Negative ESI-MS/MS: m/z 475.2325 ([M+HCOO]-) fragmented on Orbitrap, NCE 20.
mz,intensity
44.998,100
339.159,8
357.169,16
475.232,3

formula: C25H34O6
fragments: 357.169 C21H25O5-; 339.159 C21H23O4-; 44.998 CHO2-
name: budesonide
smiles: CCCC1OC2CC3C4CCC5=CC(=O)C=CC5(C)C4C(O)CC3(C)C2(C(=O)CO)O1
